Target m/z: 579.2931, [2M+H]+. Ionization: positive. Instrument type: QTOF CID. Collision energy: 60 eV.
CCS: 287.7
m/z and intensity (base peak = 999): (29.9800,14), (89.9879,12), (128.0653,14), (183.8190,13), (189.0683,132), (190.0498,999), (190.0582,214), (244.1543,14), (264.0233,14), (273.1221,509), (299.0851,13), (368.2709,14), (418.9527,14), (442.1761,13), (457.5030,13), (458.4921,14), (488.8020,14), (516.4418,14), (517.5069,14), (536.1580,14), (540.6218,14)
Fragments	273.1221 C15H17N2O3+, 190.0498 C10H8NO3+
Formula	C15H19N3O3
Rdbe	8
Groups	amide, primary amine, carbamate, benzene ring
Smiles	NCC(NC(=O)c1ccc(N2CCOC2=O)cc1)C1CC1
